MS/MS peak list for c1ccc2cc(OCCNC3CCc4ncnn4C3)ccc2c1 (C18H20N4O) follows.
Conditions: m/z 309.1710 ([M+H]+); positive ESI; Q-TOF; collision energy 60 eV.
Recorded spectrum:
68.049 30
78.034 20
80.049 9
82.040 7
82.066 39
83.047 10
95.061 16
96.056 87
115.055 32
120.056 26
122.072 100
127.056 23
128.062 44
143.085 14
153.072 7
